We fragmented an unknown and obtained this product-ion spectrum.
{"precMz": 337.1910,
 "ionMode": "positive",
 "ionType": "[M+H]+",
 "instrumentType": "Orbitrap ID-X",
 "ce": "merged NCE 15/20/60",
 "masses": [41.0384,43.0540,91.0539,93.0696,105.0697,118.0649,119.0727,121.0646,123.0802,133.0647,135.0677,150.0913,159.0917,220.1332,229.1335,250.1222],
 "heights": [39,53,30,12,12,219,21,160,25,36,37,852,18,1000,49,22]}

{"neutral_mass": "336.1838", "precursor_ion": "C21H25N2O2+", "fragments": "220.1332 C13H18NO2+, 150.0913 C9H12NO+, 118.0649 C8H8N+", "diagnostic_ions": "91.0539 = benzyl/tropylium", "formula": "C21H24N2O2", "rdbe": "11", "groups": "amide; methoxy; benzene ring; indole", "name": "N-[2-(1H-indol-3-yl)-2-(4-methoxyphenyl)ethyl]-2-methylpropanamide", "smiles": "COc1ccc(C(CNC(=O)C(C)C)c2c[nH]c3ccccc23)cc1"}
